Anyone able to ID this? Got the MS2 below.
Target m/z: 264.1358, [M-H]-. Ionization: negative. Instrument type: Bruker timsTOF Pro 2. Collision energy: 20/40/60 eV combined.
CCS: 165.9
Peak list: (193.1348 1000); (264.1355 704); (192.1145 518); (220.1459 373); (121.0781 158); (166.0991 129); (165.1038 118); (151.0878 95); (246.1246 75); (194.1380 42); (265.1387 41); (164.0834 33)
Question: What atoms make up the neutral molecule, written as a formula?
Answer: C13H19N3O3
Question: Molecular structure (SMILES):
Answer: CCN(C(=O)c1cnn(CC2CC2)c1)C(C)C(=O)O
